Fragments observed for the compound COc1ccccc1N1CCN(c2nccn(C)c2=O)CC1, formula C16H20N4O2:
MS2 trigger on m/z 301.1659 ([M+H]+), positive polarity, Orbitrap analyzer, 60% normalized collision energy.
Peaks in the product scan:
83.060	7	C4H7N2+
91.054	7	C7H7+
94.065	3	C6H8N+
97.076	9
111.055	6	C5H7N2O+
118.065	16	C8H8N+
119.073	5	C8H9N+
120.044	43	C7H6NO+
121.052	18	C7H7NO+
124.087	3	C6H10N3+
125.071	49
134.060	3	C8H8NO+
135.055	7	C7H7N2O+
150.091	14	C9H12NO+
152.082	100	C7H10N3O+
178.098	8	C9H12N3O+
